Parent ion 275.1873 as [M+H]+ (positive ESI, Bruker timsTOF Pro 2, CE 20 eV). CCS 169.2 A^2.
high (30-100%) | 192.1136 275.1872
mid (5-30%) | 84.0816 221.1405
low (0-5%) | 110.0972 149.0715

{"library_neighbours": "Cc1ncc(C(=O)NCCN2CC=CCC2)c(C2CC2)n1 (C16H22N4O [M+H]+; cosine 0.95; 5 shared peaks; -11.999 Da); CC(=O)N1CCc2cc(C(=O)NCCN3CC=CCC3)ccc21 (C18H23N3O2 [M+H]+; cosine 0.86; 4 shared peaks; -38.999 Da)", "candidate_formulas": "C12H23FN4O2 (-1.8 ppm), C15H22N4O (+2.4 ppm), C13H27N2O2P (-3.6 ppm), C15H30S2 (+4.1 ppm), C14H27ClN2O (-4.3 ppm); 9 CHNOPSFCl formulas within 10 ppm", "formula": "C15H22N4O", "smiles": "CC(C)c1ncncc1C(=O)NCCN1CC=CCC1"}
